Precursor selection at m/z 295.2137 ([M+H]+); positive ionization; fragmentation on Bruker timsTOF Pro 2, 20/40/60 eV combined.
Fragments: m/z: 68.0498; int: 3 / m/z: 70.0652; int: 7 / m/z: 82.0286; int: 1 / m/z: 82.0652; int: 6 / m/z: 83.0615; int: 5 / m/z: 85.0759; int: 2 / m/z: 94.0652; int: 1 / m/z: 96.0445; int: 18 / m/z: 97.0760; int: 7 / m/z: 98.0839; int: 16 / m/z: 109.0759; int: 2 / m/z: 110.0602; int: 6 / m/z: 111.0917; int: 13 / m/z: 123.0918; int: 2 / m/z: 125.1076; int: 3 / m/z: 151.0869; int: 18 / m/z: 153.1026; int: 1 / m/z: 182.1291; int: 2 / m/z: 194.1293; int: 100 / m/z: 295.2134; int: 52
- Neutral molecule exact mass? 294.2056
- Write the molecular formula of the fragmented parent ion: C15H27N4O2+
- Write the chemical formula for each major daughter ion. 194.1293 C10H16N3O+; 151.0869 C8H11N2O+; 111.0917 C6H11N2+; 98.0839 C5H10N2+; 96.0445 C5H6NO+
- m/z 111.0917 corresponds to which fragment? C6H11N2+
- Which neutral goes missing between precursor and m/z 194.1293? C5H11NO
- Deduce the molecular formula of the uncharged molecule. C15H26N4O2
- Sum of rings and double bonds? 5
- Please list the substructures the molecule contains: amide, tertiary amine, piperazine
- Structure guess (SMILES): Cc1cc(CN2CCN(CCC(=O)NC(C)C)CC2)on1
